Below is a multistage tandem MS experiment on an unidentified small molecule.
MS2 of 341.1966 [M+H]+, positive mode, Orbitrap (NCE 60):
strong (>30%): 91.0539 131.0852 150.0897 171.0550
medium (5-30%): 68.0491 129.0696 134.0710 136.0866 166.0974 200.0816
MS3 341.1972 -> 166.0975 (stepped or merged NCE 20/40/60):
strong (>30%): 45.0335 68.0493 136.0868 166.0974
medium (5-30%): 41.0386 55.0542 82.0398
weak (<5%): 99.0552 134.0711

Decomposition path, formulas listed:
C19H25N4O2+ -(C11H13NO)-> C8H12N3O+
formula: C19H24N4O2
smiles: COCc1nc2n(n1)CCCC2NC(=O)C(c1ccccc1)C1CC1
